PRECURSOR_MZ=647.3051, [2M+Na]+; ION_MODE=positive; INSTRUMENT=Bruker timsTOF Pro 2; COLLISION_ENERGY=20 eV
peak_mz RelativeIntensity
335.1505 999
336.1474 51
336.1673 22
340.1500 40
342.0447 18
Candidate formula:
C17H20N4O2
